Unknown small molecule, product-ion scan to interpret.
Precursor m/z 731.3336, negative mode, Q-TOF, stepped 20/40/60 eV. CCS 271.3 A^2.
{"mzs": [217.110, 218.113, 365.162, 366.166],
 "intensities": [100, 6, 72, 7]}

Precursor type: [2M-H]-
Best-fit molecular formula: C20H22N4O3
Resolved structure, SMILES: Cc1nc2c(cnn2C(C)C)cc1C(=O)NCC(C(=O)O)c1ccccc1
